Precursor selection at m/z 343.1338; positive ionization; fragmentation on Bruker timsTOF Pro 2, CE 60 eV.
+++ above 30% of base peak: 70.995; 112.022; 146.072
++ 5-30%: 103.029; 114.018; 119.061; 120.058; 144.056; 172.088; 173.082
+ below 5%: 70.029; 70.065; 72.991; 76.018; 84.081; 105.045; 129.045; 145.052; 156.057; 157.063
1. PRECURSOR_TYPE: [M+H]+
2. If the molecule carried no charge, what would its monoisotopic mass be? 342.1263
3. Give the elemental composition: C16H18N6OS
4. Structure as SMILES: C1CN(c2cc(C#N)ccn2)CCN1C(=O)NCc1csc(C)n1
